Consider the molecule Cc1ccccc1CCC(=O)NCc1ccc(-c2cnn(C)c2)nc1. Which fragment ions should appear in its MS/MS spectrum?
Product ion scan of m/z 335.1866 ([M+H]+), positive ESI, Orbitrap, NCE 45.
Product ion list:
strong (>30%): 172.0867 [C10H10N3+]
medium (5-30%): 187.0976 [C10H11N4+] 189.1133 [C10H13N4+] 335.1860 [C20H23N4O+]
weak (<5%): 98.0963 105.0696 [C8H9+] 143.0601 [C9H7N2+] 160.0867 [C9H10N3+] 173.0945 [C10H11N3+]
